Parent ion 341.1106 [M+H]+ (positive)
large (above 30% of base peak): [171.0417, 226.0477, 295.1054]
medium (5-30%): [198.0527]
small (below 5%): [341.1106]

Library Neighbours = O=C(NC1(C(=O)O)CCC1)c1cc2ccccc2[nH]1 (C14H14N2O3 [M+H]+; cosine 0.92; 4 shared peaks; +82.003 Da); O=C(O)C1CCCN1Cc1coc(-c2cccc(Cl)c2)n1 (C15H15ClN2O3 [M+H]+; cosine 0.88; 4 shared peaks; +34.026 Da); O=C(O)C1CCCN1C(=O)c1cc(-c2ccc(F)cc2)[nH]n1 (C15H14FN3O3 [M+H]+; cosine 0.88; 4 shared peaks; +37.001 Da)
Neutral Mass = 340.1035
Candidate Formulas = C22H16N2S (-0.3 ppm), C16H15F3N2O3 (-0.5 ppm), C12H19F6O2P (+1.9 ppm); 45 CHNOPSFCl formulas within 5 ppm
Formula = C16H15F3N2O3
Precursor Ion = C16H16F3N2O3+
Neutral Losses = CH2O2 (formic acid (or H2O + CO)) to 295.1054
Smiles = OC(=O)C1CCCN1Cc1coc(-c2ccccc2C(F)(F)F)n1
Instrument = Orbitrap ID-X
Collision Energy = NCE 30%
